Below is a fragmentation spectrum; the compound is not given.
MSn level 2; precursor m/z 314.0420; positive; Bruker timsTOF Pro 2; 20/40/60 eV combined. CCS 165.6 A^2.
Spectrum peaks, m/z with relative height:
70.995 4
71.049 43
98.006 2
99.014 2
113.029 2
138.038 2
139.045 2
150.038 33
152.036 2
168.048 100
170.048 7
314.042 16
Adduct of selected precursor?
[M+H]+
Exact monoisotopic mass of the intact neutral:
313.0340
Interpret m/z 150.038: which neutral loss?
C6H6ClFO2
What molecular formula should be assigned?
C14H13ClFNO2S
Total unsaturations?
8
Deduced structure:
Fc1c(Cl)cccc1OCc1csc(C2CCCO2)n1
Name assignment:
4-[(3-chloro-2-fluorophenoxy)methyl]-2-(oxolan-2-yl)-1,3-thiazole
